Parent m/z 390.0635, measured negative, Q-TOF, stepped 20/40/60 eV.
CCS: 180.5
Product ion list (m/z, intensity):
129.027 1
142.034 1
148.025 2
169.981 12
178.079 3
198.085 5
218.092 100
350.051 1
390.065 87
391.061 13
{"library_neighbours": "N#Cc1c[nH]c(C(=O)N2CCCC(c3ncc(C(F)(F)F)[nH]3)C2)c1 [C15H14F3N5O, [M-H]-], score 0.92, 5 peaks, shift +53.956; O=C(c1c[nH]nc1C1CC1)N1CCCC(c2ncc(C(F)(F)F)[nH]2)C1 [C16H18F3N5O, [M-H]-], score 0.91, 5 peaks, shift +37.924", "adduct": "[M-H]-", "formula": "C16H14ClF4N3O2", "fragments": "218.092 C9H11F3N3-, 198.085 C9H10F2N3-, 178.079 C9H9FN3-, 169.981 C7H2ClFNO-", "smiles": "O=C(c1cc(F)cc(Cl)c1O)N1CCCC(c2ncc(C(F)(F)F)[nH]2)C1"}
